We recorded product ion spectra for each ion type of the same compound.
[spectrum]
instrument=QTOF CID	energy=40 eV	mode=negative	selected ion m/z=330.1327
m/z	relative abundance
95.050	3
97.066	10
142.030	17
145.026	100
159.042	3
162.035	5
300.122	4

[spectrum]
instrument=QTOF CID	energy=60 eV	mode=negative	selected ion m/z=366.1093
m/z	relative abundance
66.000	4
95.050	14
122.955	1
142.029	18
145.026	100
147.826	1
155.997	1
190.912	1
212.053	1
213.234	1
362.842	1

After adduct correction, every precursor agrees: 331.1400 from 330.1327 as [M-H]-; 331.1399 from 366.1093 as [M+Cl]-.
1. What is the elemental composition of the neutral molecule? C16H20F3NO3
2. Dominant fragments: from the [M-H]- precursor, 300.122 C15H17F3NO2-; 145.026 C7H4F3-; 142.030 C9H4NO-; 97.066 C6H9O-; 95.050 C6H7O-
3. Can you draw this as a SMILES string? O=C(NC(CO)c1ccccc1C(F)(F)F)C1(O)CCCCC1
4. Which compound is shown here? 1-hydroxy-N-{2-hydroxy-1-[2-(trifluoromethyl)phenyl]ethyl}cyclohexane-1-carboxamide
